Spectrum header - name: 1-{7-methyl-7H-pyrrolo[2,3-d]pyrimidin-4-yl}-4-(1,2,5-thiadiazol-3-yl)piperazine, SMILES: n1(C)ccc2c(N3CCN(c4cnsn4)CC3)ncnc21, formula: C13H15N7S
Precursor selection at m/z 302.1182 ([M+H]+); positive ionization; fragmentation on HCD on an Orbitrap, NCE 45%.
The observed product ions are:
**Tall [>30%]** 175.0976
**Medium [5-30%]** 128.0274 201.1132 302.1180
**Short [<5%]** 44.0494 62.0183 132.0554 154.0431
